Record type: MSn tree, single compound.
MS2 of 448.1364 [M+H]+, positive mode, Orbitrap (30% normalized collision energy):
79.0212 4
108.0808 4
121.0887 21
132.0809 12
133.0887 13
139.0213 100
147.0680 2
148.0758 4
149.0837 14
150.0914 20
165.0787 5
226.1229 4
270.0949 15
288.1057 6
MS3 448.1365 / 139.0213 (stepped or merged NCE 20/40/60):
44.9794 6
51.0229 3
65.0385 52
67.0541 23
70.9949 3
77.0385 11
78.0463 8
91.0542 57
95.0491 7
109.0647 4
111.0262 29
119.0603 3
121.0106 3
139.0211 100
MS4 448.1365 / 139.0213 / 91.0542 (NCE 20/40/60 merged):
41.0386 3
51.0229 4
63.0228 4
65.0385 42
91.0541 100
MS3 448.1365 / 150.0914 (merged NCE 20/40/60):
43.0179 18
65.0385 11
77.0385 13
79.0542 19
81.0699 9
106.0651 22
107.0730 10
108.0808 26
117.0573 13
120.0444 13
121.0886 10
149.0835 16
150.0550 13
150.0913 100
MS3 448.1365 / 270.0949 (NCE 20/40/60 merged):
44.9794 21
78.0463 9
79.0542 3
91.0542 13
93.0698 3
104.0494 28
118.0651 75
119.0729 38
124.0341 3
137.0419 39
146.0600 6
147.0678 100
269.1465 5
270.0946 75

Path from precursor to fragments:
C21H26N3O4S2+, minus C14H19N3O3S gives C7H7OS+, minus OS gives C7H7+
C21H26N3O4S2+, minus C5H10N2O3S gives C16H16NOS+
Which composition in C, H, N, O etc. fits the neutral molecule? C21H25N3O4S2
Structure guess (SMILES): Cc1ccc(S(=O)(=O)N(C)c2c(C)ccc(S(=O)(=O)n3nc(C)cc3C)c2C)cc1
